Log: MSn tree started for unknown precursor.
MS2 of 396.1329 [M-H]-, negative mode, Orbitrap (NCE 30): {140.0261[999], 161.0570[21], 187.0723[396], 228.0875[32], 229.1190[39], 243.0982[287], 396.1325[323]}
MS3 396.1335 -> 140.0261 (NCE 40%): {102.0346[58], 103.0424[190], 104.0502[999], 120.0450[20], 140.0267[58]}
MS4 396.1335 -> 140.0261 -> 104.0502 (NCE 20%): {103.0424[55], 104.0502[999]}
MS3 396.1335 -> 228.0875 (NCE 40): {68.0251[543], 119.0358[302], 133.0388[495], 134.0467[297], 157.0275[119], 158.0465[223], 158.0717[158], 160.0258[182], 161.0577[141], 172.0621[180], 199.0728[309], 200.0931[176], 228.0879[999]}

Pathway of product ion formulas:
C19H19ClN7O- -(C8H9ClN2)-> C11H10N5O-
Which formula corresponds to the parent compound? C19H20ClN7O. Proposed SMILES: Cc1ccc(NC(=O)C2CCCN(c3ccc(-n4cncn4)nn3)C2)c(Cl)c1.
